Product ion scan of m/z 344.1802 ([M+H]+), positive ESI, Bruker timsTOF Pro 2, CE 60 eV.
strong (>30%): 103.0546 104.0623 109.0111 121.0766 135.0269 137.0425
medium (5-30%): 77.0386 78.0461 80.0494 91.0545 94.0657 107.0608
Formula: C19H25N3OS
Name: 1-methyl-3-{1-[4-(propan-2-ylsulfanyl)phenyl]ethyl}-1-[(pyridin-4-yl)methyl]urea
Smiles: CC(C)Sc1ccc(C(C)NC(=O)N(C)Cc2ccncc2)cc1
